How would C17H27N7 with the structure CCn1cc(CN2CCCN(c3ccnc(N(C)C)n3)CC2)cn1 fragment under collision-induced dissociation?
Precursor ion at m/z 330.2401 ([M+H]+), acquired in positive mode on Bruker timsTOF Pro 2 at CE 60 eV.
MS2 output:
dominant	81.0448 [C4H5N2+] 109.0764 [C6H9N2+]
intermediate	151.0986 [C7H11N4+] 162.1032 [C9H12N3+] 122.0717 [C6H8N3+] 123.0786 [C6H9N3+] 134.0716 [C7H8N3+] 108.0558 [C5H6N3+] 165.1140 [C8H13N4+] 124.0872 [C6H10N3+] 107.0607 [C6H7N2+]
minor	138.1024 [C7H12N3+] 95.0602 [C5H7N2+]
Ion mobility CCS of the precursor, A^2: 178.6
